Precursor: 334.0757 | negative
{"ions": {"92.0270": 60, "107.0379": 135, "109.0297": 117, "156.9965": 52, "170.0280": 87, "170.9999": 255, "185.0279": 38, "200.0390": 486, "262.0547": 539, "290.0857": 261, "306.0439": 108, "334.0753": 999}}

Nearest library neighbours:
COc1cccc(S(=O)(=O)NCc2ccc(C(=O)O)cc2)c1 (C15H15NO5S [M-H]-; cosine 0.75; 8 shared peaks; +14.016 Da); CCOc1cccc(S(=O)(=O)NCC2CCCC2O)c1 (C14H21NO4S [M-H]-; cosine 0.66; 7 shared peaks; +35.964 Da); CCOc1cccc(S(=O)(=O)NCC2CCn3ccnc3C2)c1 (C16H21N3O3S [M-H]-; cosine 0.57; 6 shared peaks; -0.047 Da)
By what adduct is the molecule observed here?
[M-H]-
Exact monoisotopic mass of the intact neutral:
335.0827
Formula:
C16H17NO5S
Product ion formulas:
290.0857 C15H16NO3S-, 262.0547 C13H12NO3S-, 200.0390 C8H10NO3S-
Neutral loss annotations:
CO2 (carbon dioxide) to 290.0857
Functional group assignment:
carboxylic acid, sulfonamide, benzene ring
Connectivity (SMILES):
CCOc1cccc(S(=O)(=O)NCc2cccc(C(=O)O)c2)c1
MS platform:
Bruker timsTOF Pro 2
Energy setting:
stepped 20/40/60 eV
Collision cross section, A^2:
171.8
